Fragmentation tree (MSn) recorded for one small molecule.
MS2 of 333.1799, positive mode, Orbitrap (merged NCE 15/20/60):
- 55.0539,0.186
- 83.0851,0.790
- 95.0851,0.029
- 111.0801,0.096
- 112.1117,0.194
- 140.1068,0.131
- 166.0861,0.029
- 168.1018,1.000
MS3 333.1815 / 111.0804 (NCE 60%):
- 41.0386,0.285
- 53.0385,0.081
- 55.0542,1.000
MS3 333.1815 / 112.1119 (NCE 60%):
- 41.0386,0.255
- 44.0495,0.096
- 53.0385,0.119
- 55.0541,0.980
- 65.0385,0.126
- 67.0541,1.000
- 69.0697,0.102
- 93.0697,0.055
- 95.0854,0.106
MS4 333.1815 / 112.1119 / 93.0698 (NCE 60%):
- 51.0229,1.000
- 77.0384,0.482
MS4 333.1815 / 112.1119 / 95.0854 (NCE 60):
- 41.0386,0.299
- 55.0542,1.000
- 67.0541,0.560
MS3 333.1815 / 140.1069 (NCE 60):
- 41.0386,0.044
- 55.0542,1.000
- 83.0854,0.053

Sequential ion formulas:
C18H25N2O4+, minus C11H14N2O3 gives C7H11O+
C18H25N2O4+, minus C11H11NO4 gives C7H14N+, minus H5N gives C7H9+
C18H25N2O4+, minus C11H11NO4 gives C7H14N+, minus H3N gives C7H11+
C18H25N2O4+, minus C10H11NO3 gives C8H14NO+
ADDUCT: [M+H]+
FORMULA: C18H24N2O4
SMILES: COC(=O)c1ccc(NC(=O)CNC(=O)C2CCCCC2)c(C)c1
